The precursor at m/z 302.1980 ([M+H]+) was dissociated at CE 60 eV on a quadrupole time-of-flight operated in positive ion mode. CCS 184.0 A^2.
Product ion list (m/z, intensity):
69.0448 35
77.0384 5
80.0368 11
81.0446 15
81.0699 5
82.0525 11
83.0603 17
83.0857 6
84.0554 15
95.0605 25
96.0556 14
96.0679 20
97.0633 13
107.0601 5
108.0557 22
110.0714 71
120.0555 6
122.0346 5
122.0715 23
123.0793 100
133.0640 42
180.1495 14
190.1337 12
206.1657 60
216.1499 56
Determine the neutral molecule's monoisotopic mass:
301.1903
What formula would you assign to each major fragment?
216.1499 C13H18N3+; 206.1657 C12H20N3+; 122.0715 C6H8N3+; 110.0714 C5H8N3+; 108.0557 C5H6N3+; 96.0679 C5H8N2+; 95.0605 C5H7N2+; 69.0448 C3H5N2+
What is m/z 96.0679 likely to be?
C5H8N2+
Name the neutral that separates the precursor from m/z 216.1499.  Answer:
C3H6N2O
Neutral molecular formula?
C16H23N5O
double_bond_equivalents:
8
functional_groups:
amide, imidazole, pyrazole
What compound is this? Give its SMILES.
CC(C(=O)Nc1cc(CC2CCCCC2)n[nH]1)n1ccnc1
